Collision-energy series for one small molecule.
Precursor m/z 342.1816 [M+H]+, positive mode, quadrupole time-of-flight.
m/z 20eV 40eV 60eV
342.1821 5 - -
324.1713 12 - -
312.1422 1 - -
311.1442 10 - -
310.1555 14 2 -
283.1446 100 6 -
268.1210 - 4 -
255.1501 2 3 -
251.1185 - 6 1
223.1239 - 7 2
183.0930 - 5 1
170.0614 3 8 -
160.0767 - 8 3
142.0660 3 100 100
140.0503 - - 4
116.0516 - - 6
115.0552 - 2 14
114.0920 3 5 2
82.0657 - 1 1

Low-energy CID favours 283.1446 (C17H19N2O2+), whereas high-energy CID favours 142.0660 (C10H8N+).
formula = C19H23N3O3
smiles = CNC(=O)C1(COC)CCCN1C(=O)c1ccc2cc(C)ccc2n1
